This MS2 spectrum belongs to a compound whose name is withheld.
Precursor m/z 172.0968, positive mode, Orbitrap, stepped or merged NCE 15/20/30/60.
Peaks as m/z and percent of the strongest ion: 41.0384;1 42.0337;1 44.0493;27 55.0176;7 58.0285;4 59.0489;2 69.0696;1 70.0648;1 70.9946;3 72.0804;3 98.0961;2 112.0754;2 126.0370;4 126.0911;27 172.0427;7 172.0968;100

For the [M+H]+ case the neutral comes to 172.0968 - 1.0073 = 171.0895 Da.
Nothing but C8H13NO3 fits inside 5 ppm (-0.1 ppm off, RDBE 3).
Formulas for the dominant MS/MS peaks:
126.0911 C7H12NO+, loss of formic acid (or H2O + CO) (CH2O2)
58.0285 C2H4NO+, loss of C6H10O2
55.0176 C3H3O+, loss of C5H11NO2
44.0493 C2H6N+, loss of C6H8O3
Parts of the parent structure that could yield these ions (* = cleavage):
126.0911 *C1(C)CCC(=O)N(C)C1
58.0285 *C(=O)N(*)C
55.0176 *CCC(*)=O
Output: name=1,3-Dimethyl-6-oxopiperidine-3-carboxylic acid; formula=C8H13NO3; smiles=OC(=O)C1(C)CCC(=O)N(C)C1
Stereochemistry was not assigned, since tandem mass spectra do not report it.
